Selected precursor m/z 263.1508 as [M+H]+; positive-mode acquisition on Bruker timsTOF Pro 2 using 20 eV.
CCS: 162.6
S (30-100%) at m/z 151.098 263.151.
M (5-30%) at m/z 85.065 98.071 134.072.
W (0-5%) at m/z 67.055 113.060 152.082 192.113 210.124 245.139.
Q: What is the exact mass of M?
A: 262.1430
Q: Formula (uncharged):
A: C13H18N4O2
Q: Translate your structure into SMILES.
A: Cc1cc(NC(=O)C2CCOCC2)n(CCC#N)n1
Q: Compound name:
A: N-[1-(2-cyanoethyl)-3-methyl-1H-pyrazol-5-yl]oxane-4-carboxamide
